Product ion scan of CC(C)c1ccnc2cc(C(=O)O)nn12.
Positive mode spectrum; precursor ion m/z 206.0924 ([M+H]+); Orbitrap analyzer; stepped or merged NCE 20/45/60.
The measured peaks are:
65.038 3
67.029 2
67.054 5
79.054 6
80.049 3
94.065 4
95.049 3
106.065 3
117.057 4
118.052 3
132.081 5
133.076 3
135.092 3
145.063 10
146.071 9
147.079 3
160.087 9
162.103 2
188.082 4
206.093 100
